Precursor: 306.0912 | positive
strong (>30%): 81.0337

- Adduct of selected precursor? [M+H]+
- Possible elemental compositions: C14H15N3O3S (+1.7 ppm), C11H22ClF2NS2 (-3.6 ppm), C16H13F2NO3 (-8.0 ppm), C8H15ClF3N5O2 (-8.9 ppm); 52 CHNOPSFCl formulas within 10 ppm
- State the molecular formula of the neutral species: C14H15N3O3S
- Can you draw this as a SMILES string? o1cccc1CN(C(=O)c1csc(NC(C)=O)n1)C1CC1
- Instrument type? Bruker timsTOF Pro 2
- CE: 20 eV
- Collision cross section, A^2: 165.9
